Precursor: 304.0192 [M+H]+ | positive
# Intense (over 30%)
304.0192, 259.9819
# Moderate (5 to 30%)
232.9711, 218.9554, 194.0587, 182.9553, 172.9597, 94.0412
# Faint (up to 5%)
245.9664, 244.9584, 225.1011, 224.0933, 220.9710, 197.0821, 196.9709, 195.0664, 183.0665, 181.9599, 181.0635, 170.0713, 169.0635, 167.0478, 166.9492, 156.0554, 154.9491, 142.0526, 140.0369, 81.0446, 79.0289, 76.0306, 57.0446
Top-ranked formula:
C12H10BrN5
Note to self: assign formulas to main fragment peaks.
197.0821 C11H9N4+; 194.0587 C11H6N4+; 154.9491 C6H4Br+
Does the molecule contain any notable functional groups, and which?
benzene ring, pyrazole, pyrimidine, aryl bromide
Identify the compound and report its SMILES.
c1cc(Br)cc(-n2ncc3c(NC)ncnc32)c1
Which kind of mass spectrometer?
Orbitrap ID-X
Energy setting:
merged NCE 20/60
